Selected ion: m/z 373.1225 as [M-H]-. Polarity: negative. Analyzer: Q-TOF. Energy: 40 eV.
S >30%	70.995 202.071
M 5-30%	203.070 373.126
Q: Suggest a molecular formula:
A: C19H22N2O4S
Q: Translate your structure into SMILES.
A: CCc1ccc(-c2nc(C)c(C(=O)N3CCOC(CC(=O)O)C3)s2)cc1
